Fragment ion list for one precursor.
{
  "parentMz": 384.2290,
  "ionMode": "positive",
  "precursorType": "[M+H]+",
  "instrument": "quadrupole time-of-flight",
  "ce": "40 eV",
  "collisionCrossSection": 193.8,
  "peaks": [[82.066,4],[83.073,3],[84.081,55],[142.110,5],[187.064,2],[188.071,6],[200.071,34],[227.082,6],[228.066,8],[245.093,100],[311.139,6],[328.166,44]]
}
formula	C22H29N3O3
smiles	CC(C)(C)N1CCC(NC(=O)COc2ccc(Oc3ccccn3)cc2)CC1
name	N-(1-tert-butylpiperidin-4-yl)-2-[4-(pyridin-2-yloxy)phenoxy]acetamide
